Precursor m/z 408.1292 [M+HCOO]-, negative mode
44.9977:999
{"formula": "C17H16F3N5O", "rdbe": "11", "groups": "amide; pyridine; piperidine; imidazole; pyrazole; trifluoromethyl", "smiles": "C1CN(C(=O)c2cnc3ccccn23)CCC1n1ccc(C(F)(F)F)n1", "instrument": "Orbitrap ID-X", "collision_energy": "merged NCE 15/20/60"}
